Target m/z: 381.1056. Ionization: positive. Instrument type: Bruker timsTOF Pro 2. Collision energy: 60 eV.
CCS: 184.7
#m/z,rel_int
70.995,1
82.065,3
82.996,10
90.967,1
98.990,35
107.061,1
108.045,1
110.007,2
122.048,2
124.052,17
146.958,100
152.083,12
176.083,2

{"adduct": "[M+H]+", "neutral_mass": "380.0977", "formula": "C16H20N4O3S2", "fragments": "152.083 C7H10N3O+; 146.958 C4H3O2S2+; 124.052 C5H6N3O+", "groups": "sulfonamide, piperidine, thiophene", "smiles": "O=c1cc(N2CCC2)cnn1C1CCCN(S(=O)(=O)c2cccs2)C1", "name": "5-(azetidin-1-yl)-2-[1-(thiophene-2-sulfonyl)piperidin-3-yl]-2,3-dihydropyridazin-3-one"}
